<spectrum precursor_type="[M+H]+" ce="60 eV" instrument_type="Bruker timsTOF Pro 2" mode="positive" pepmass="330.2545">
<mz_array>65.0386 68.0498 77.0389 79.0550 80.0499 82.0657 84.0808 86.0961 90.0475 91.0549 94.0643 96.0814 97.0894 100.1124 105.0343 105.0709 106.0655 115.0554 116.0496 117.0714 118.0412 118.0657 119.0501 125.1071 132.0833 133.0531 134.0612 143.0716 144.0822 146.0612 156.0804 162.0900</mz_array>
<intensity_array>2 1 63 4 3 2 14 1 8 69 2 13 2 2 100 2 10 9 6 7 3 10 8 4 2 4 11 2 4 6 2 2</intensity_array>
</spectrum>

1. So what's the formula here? C20H31N3O
2. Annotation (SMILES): CCCN(CC)Cc1ccc(C(=O)N2CCCC3CNCC32)cc1
